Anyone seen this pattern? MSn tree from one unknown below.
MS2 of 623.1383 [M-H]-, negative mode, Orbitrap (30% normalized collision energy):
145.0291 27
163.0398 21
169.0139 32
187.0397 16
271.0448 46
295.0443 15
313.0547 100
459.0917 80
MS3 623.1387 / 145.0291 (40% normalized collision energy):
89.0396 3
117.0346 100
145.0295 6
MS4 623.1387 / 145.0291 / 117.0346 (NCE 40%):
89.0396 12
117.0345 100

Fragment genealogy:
C31H27O14-, minus C22H22O12 gives C9H5O2-, minus CO gives C8H5O-
- Elemental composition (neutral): C31H28O14
- To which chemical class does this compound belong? Phenylpropanoids and polyketides > Tannins
- Top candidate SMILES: c1(C=CC(=O)OC2C(OC(=O)c3cc(O)c(O)c(O)c3)OC(COC(=O)C=Cc3ccc(O)cc3)C(O)C2O)ccc(O)cc1
